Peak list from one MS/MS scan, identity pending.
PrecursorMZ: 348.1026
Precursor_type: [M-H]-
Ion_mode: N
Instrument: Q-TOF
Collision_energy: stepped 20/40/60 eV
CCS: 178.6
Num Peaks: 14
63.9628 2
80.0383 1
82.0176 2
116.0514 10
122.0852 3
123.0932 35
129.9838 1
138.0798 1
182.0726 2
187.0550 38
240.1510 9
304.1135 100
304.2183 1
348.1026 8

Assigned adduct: [M-H]-. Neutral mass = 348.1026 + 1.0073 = 349.1099 Da.
Exam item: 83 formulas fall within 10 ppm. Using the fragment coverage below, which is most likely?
C8H21ClFN7O3S -0.1 ppm, 99%
C16H19N3O4S +0.7 ppm, 99%
C11H22F3N3O2S2 -1.9 ppm, 98%
C13H20FN3O5S -2.6 ppm, 98%
C14H24NO5PS -4.0 ppm, 99%
Parsimony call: C16H19N3O4S (+0.7 ppm, RDBE 9) beats C14H24NO5PS, which covers the fragments equally but needs more heteroatom kinds.
Reading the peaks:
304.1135 C15H18N3O2S-, loss of carbon dioxide (CO2)
187.0550 C7H11N2O2S-, loss of C9H7NO2
123.0932 C7H11N2-, loss of C9H7NO4S
122.0852 C7H10N2-, loss of C9H8NO4S
116.0514 C8H6N-, loss of C8H12N2O4S
Substructures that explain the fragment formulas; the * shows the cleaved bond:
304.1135 *c1cccc2c1N(S(=O)(=O)c1cn(CC(C)C)cn1)CC2
187.0550 *S(=O)(=O)c1cn(CC(C)C)cn1
123.0932 *c1cn(CC(C)C)cn1
122.0852 *c1cn(CC(C)C)cn1
Spectrum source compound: CC(C)Cn1cnc(S(=O)(=O)N2CCc3cccc(C(=O)O)c32)c1, C16H19N3O4S.
